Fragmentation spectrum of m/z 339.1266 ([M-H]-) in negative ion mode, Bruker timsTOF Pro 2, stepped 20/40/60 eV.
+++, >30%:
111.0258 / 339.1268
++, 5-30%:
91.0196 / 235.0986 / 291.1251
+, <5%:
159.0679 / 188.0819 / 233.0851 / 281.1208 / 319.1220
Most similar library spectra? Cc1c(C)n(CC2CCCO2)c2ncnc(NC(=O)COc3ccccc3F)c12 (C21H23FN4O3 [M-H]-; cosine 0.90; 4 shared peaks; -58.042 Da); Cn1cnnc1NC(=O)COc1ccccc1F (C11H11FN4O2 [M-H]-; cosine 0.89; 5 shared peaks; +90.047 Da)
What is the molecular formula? C18H17FN4O2
Fragmentation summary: 291.1251 C17H15N4O-; 281.1208 C16H14FN4-; 111.0258 C6H4FO-
Output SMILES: CCn1cnnc1-c1ccccc1NC(=O)COc1ccccc1F
Which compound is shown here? N-[2-(4-ethyl-4H-1,2,4-triazol-3-yl)phenyl]-2-(2-fluorophenoxy)acetamide
